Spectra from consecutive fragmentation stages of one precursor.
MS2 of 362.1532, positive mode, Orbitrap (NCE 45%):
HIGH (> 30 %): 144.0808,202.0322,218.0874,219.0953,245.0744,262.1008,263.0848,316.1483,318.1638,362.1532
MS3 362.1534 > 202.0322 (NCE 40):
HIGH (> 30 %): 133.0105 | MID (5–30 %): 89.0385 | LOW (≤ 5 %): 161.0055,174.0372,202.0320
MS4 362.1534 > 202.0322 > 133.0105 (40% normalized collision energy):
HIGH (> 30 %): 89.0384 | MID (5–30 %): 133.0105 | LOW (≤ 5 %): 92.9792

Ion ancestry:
C18H24N3O3S+ -(C7H16N2O2)-> C11H8NOS+
Adduct	[M+H]+
Formula	C18H23N3O3S
Smiles	CCCc1cc(-c2nc(CC(=O)NC(C(=O)O)C(C)C)cs2)ccn1
